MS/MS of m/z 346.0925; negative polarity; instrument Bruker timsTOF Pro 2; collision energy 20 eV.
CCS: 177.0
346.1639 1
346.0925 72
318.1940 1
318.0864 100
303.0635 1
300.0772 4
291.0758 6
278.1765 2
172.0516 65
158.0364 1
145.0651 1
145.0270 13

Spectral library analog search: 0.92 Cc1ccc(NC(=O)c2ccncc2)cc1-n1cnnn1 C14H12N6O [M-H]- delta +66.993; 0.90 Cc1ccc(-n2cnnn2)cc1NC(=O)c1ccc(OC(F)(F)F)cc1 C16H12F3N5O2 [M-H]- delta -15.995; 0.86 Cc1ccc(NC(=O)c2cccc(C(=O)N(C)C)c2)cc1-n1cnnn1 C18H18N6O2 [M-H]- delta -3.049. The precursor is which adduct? [M-H]-. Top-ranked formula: C16H12F3N5O. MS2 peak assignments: 145.0270 C7H4F3-. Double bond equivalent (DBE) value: 12. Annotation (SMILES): Cc1ccc(-n2cnnn2)cc1NC(=O)c1ccc(C(F)(F)F)cc1.
